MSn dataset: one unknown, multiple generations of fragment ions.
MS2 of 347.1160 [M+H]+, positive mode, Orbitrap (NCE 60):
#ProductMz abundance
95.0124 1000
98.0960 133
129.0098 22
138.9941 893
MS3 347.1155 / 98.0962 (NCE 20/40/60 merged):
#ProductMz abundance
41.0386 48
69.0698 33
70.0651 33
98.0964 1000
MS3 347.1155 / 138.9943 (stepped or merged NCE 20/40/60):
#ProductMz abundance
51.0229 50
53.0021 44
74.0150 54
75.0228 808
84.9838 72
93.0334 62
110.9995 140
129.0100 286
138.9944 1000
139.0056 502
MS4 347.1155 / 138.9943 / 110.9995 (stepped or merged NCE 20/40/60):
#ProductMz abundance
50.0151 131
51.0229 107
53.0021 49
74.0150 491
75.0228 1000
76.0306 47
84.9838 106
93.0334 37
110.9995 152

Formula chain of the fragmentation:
C18H20ClN2O3+, minus C12H8ClNO3 gives C6H12N+
C18H20ClN2O3+, minus C11H16N2O2 gives C7H4ClO+, minus CO gives C6H4Cl+
formula	C18H19ClN2O3
smiles	O=C(NCC1CCN(C(=O)c2ccoc2)CC1)c1ccccc1Cl
